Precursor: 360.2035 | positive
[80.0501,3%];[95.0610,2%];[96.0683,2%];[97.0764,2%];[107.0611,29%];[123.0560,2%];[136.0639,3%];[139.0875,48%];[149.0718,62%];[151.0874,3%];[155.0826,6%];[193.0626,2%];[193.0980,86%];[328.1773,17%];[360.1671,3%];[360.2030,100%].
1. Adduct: [M+H]+
2. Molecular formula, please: C18H25N5O3
3. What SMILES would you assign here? c12c(c(C(=O)N3CC(OC)(c4nccn4C)C3)nn1C)CC(C)OC2C
4. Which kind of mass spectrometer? Bruker timsTOF Pro 2
5. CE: stepped 20/40/60 eV
6. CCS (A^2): 188.1
